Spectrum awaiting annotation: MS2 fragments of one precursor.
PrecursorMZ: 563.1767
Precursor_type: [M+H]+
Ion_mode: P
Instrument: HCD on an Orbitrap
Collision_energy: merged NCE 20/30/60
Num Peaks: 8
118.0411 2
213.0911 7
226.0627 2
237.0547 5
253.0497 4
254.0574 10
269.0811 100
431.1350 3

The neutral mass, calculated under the [M+H]+ assumption, is 563.1767 - 1.0073 = 562.1694 Da.
Mass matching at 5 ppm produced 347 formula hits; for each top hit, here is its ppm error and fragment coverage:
C28H34O8S2 -0.2 ppm, 100%
C31H31ClN2O4S +0.2 ppm, 100%
C18H24F2N10O9 -0.3 ppm, 100%
C27H30O13 +1.4 ppm, 98%
Fragment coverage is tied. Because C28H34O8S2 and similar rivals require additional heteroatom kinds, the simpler C27H30O13 is chosen (+1.4 ppm; RDBE 13).
What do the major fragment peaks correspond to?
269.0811 C16H13O4+, loss of C11H18O9
254.0574 C15H10O4+, loss of C12H21O9
253.0497 C15H9O4+, loss of C12H22O9
237.0547 C15H9O3+, loss of C12H22O10
Assign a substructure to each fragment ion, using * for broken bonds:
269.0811 *Oc1ccc2c(=O)c(-c3ccc(OC)cc3)coc2c1
254.0574 *Oc1ccc(-c2coc3cc(O*)ccc3c2=O)cc1
253.0497 *Oc1ccc(-c2coc3cc(O*)ccc3c2=O)cc1
Confirmed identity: 4'-Methoxy-7-[6-O-D-apio-beta-D-furanosyl-beta-D-glucopyranosyloxy]isoflavone, C27H30O13, COc1ccc(-c2coc3cc(OC4OC(COC5OCC(O)(CO)C5O)C(O)C(O)C4O)ccc3c2=O)cc1
Class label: Phenylpropanoids and polyketides > Isoflavonoids > Isoflavonoid O-glycosides
